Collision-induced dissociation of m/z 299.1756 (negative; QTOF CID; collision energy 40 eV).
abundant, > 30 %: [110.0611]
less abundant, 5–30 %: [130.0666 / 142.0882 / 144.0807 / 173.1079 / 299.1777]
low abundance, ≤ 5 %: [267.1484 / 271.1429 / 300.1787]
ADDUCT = [M-H]-
FORMULA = C18H24N2O2
RDBE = 8
SMILES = COC1(CC(=O)NCCc2c[nH]c3c(C)cccc23)CCC1
